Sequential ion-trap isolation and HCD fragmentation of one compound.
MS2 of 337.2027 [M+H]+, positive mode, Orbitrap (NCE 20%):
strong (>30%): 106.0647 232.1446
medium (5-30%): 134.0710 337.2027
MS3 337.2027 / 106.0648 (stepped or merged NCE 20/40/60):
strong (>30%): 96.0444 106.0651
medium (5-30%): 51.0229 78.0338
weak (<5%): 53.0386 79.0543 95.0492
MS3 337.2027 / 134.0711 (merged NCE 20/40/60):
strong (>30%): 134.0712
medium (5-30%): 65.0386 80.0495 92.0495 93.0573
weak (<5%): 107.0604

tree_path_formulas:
C20H25N4O+, minus C13H17N3O gives C7H8N+
C20H25N4O+, minus C13H17NO gives C7H8N3+
formula	C20H24N4O
smiles	CCC(CC)C(=O)Nc1nc2ccccc2n1CCc1ccccn1
